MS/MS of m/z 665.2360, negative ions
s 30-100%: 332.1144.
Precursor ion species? [2M-H]-. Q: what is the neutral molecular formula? C17H19NO6. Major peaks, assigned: 332.1144 C17H18NO6-. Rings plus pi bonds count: 9. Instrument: Bruker timsTOF Pro 2. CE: 20 eV. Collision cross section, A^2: 241.0.
